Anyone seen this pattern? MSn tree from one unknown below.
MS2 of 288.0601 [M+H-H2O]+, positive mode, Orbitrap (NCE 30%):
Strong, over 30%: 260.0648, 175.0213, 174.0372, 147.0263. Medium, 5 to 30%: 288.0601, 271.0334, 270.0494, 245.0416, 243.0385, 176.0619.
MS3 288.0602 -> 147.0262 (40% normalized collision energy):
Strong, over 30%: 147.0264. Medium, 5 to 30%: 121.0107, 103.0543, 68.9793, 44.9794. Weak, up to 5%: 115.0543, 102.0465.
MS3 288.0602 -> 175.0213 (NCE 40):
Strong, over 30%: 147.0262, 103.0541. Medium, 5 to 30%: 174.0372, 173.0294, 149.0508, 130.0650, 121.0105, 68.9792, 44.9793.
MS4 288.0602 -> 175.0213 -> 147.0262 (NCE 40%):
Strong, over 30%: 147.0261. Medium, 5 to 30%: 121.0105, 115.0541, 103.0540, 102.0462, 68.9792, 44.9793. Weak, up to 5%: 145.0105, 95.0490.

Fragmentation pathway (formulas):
C14H11FN3OS+ -(C5H4FN3O)-> C9H7S+
C14H11FN3OS+ -(C4H4FN3)-> C10H7OS+ -(CO)-> C9H7S+
Formula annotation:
C14H12FN3O2S
Propose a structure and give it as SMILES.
OC(CNc1ncc(F)cn1)(c1ccoc1)c1cccs1
